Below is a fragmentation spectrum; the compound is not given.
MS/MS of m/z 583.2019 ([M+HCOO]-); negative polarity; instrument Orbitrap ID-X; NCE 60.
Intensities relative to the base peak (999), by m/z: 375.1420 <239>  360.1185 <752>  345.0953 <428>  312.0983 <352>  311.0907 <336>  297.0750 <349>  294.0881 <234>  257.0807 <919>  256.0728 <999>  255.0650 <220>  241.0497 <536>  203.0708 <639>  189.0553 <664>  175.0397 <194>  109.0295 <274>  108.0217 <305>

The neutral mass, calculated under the [M+HCOO]- assumption, is 583.2019 - 44.9982 = 538.2037 Da.
Mass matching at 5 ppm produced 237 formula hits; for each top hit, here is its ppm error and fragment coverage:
C23H26N10O6 0.0 ppm, 100%
C27H35FO8S +0.1 ppm, 100%
C26H34O12 -2.5 ppm, 100%
Tied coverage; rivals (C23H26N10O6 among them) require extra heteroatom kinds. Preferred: C26H34O12, -2.5 ppm, RDBE 10.
Product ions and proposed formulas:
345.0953 C18H17O7-, loss of C9H18O7
312.0983 C18H16O5-, loss of C9H19O9
297.0750 C17H13O5-, loss of C10H22O9
257.0807 C15H13O4-, loss of C12H22O10
256.0728 C15H12O4-, loss of C12H23O10
203.0708 C12H11O3-, loss of C15H24O11
189.0553 C11H9O3-, loss of C16H26O11
Which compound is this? (+)-Cycloolivil glucoside, C26H34O12, SMILES COc1cc2c(cc1O)C(c1ccc(OC3OC(CO)C(O)C(O)C3O)c(OC)c1)C(CO)C(O)(CO)C2.
Biosynthetic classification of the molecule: Shikimates and Phenylpropanoids / Lignans
